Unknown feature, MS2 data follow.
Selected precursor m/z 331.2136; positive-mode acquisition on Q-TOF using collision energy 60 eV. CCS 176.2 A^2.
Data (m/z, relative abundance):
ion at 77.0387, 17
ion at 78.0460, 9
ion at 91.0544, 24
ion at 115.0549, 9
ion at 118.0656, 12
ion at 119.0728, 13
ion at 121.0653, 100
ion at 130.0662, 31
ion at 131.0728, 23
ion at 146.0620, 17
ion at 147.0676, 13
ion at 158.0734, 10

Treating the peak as [M+H]+ leaves a neutral of 331.2136 - 1.0073 = 330.2063 Da.
How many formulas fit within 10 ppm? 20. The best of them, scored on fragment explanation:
C15H27FN4O3 -1.2 ppm, 93%
C18H26N4O2 +2.3 ppm, 100%
C16H31N2O3P -2.7 ppm, 75%
C11H23FN10O +6.9 ppm, 91%
Assigned: C18H26N4O2; ppm error +2.3; rings + double bonds 8.
Going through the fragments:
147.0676 C7H7N4+, loss of C11H20O2
121.0653 C8H9O+, loss of C10H18N4O; methoxybenzyl
91.0544 C7H7+, loss of C11H20N4O2; benzyl/tropylium
78.0460 C6H6+, loss of C12H21N4O2
77.0387 C6H5+, loss of C12H22N4O2; phenyl
Pretty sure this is COc1ccc(CC(C)CNC(=O)c2cn(C(C)(C)C)nn2)cc1 - formula checks out as C18H26N4O2.
